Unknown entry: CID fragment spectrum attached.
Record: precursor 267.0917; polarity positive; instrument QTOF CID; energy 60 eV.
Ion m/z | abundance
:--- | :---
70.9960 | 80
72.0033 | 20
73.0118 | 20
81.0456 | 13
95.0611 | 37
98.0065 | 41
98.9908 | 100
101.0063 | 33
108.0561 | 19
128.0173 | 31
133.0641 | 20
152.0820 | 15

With [M+H]+ as the ion type, we get M = 267.0917 - 1.0073 = 266.0844.
Candidate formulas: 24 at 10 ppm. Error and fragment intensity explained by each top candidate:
C8H15FN4O3S -1.8 ppm, 100%
C11H14N4O2S +2.5 ppm, 100%
C9H19N2O3PS -3.7 ppm, 95%
Fragment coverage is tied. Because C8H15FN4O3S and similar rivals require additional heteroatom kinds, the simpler C11H14N4O2S is chosen (+2.5 ppm; RDBE 7).
Identify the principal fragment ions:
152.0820 C7H10N3O+, loss of C4H5NOS
128.0173 C5H6NOS+, loss of C6H9N3O
108.0561 C5H6N3+, loss of C6H9NO2S
98.9908 C4H3OS+, loss of C7H12N4O
98.0065 C4H4NS+, loss of C7H11N3O2
95.0611 C5H7N2+, loss of C6H8N2O2S
81.0456 C4H5N2+, loss of C7H10N2O2S
Assigned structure COc1nscc1CN(C)c1nccc(CO)n1; molecular formula C11H14N4O2S.
